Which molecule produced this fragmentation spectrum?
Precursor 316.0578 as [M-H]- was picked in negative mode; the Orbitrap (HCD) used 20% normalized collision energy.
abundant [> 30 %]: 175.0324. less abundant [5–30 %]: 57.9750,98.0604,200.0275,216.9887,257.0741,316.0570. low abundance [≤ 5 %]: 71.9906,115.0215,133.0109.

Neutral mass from [M-H]-: 316.0578 + 1.0073 = 317.0651 Da.
33 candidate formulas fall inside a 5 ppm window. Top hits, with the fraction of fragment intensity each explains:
C13H17FNO3PS 0.0 ppm, 100%
C14H17ClFNO2S -0.6 ppm, 100%
C15H15N3OS2 -1.8 ppm, 100%
Tie-break: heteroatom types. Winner C15H15N3OS2 (-1.8 ppm, RDBE 10); runner-up C13H17FNO3PS needs more element kinds.
How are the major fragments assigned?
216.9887 C10H5N2S2-, loss of C5H9NO
175.0324 C9H7N2S-, loss of C6H7NOS
98.0604 C5H8NO-, loss of C10H6N2S2
57.9750 CNS-, loss of C14H14N2OS
Interpreted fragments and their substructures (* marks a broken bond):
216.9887 *C(=S)Nc1nc(-c2ccccc2)cs1
175.0324 *Nc1nc(-c2ccccc2)cs1
98.0604 *NC(=O)C1CCC1
The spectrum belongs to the C15H15N3OS2 compound C1(C(=O)NC(=S)Nc2nc(-c3ccccc3)cs2)CCC1.
